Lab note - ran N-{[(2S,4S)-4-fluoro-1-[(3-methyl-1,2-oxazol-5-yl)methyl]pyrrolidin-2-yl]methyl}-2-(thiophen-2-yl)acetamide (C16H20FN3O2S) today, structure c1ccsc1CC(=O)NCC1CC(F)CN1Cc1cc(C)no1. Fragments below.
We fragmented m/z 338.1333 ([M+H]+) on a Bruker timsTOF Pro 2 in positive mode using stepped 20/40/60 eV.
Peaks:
30-100% | 96.045 [C5H6NO+] 197.109 [C10H14FN2O+] 338.134 [C16H21FN3O2S+]
5-30% | 82.066 [C5H8N+] 94.066 [C6H8N+] 97.011 [C5H5S+] 102.072 [C5H9FN+] 114.072 [C6H9FN+] 125.006 [C6H5OS+] 177.103 [C10H13N2O+] 214.135 [C10H17FN3O+] 255.097 [C12H16FN2OS+]
